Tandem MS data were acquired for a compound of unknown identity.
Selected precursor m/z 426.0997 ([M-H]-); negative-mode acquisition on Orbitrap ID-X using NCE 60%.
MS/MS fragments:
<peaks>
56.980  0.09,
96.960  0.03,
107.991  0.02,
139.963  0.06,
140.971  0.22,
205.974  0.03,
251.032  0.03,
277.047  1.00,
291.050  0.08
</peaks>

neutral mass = 427.1058
precursor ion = C18H24N3O3S3-
formula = C18H25N3O3S3
groups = amide, sulfonamide, pyrrolidine, thiophene, thiazole
name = 4-[4-METHYL-5-(PYRROLIDINE-1-CARBONYL)-1,3-THIAZOL-2-YL]-N-(2-METHYLBUTAN-2-YL)THIOPHENE-2-SULFONAMIDE
smiles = CCC(C)(C)NS(=O)(=O)c1cc(-c2nc(C)c(C(=O)N3CCCC3)s2)cs1
